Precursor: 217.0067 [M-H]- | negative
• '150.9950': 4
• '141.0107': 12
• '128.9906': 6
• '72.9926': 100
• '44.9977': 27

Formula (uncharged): C9H8ClFO3. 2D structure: O=C(O)C(O)Cc1c(F)cccc1Cl. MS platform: Orbitrap ID-X. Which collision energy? NCE 60%.
